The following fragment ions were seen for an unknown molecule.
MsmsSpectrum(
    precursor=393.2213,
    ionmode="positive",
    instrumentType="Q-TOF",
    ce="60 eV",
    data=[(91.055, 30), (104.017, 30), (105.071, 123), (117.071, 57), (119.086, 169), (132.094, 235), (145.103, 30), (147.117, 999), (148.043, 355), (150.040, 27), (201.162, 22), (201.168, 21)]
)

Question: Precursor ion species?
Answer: [M+H]+
Question: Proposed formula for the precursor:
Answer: C21H33N2O3S+
Question: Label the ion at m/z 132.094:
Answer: C10H12+
Question: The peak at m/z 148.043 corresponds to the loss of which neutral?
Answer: C16H23NO
Question: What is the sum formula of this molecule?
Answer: C21H32N2O3S
Question: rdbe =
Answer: 7
Question: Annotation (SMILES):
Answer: c1cc(C2(NC(=O)CN3CCS(=O)(=O)CC3)CCCC2)ccc1C(C)(C)C
